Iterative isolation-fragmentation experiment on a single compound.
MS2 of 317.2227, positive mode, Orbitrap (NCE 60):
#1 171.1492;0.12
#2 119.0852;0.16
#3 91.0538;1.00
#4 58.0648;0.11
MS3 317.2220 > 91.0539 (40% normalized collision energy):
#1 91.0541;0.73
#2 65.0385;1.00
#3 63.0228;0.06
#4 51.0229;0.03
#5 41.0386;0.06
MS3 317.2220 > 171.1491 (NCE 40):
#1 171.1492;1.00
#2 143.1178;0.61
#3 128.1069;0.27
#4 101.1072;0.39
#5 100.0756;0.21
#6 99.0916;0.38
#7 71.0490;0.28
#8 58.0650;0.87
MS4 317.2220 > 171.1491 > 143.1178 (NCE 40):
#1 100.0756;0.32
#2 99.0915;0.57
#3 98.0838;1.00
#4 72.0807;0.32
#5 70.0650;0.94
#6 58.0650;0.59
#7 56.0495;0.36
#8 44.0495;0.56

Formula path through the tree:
C19H29N2O2+ -(C12H22N2O2)-> C7H7+
C19H29N2O2+ -(C10H10O)-> C9H19N2O+ -(C2H4)-> C7H15N2O+
1. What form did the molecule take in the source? [M+H]+
2. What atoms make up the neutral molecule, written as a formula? C19H28N2O2
3. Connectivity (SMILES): CCC(C(=O)N1CCCN(C2CCOC2)CC1)c1ccccc1
